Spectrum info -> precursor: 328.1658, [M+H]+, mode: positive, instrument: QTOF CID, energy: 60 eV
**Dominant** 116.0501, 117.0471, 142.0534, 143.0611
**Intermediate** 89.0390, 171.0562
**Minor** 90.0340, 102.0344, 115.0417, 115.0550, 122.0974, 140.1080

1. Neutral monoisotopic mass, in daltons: 327.1583
2. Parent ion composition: C18H22N3O3+
3. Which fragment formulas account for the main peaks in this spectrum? 171.0562 C10H7N2O+, 143.0611 C9H7N2+, 142.0534 C9H6N2+, 116.0501 C8H6N+, 89.0390 C7H5+
4. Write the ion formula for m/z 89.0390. C7H5+
5. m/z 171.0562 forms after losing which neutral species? C8H15NO2
6. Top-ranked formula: C18H21N3O3
7. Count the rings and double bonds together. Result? 10
8. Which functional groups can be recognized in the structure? carboxylic acid, amide, benzene ring, piperidine, pyrazole
9. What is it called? 3-{1-[3-(1H-pyrazol-1-yl)benzoyl]piperidin-2-yl}propanoic acid
10. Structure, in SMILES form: O=C(O)CCC1CCCCN1C(=O)c1cccc(-n2cccn2)c1
